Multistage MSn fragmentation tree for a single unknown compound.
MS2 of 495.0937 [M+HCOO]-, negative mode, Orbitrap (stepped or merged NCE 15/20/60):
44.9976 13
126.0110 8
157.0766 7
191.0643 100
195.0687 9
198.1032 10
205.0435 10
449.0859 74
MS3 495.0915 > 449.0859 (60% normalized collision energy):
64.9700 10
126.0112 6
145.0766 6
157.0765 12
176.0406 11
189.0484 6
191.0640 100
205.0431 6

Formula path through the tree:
C21H24ClN4O4S2- -(CH2O2)-> C20H22ClN4O2S2-
What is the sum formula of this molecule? C20H23ClN4O2S2
Which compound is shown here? 1-(3-CHLOROPHENYL)-4-{[2,5-DIMETHYL-4-(3-METHYL-1H-PYRAZOL-5-YL)THIOPHEN-3-YL]SULFONYL}PIPERAZINE
Proposed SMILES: Cc1cc(-c2c(C)sc(C)c2S(=O)(=O)N2CCN(c3cccc(Cl)c3)CC2)n[nH]1
